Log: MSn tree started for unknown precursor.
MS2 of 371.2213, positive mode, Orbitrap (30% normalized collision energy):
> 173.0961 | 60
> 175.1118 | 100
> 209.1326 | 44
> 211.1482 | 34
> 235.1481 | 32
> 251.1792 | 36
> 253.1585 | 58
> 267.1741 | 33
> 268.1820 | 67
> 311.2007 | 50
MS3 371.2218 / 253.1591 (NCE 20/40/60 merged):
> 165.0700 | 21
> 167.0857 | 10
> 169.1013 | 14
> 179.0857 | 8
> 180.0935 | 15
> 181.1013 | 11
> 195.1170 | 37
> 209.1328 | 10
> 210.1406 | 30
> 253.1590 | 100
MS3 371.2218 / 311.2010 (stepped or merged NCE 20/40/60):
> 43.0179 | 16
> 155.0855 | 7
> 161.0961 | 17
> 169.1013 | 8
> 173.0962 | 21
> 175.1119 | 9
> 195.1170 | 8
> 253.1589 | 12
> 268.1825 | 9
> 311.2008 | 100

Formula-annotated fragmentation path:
C23H31O4+, minus C5H10O3 gives C18H21O+
C23H31O4+, minus C2H4O2 gives C21H27O2+
Q: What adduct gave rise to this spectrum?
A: [M+H]+
Q: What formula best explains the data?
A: C23H30O4
Q: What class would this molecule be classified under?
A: Pregnane steroids
Q: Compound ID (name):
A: Nomegestrol acetate
Q: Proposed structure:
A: CC(=O)OC1(C(C)=O)CCC2C3C=C(C)C4=CC(=O)CCC4C3CCC21C
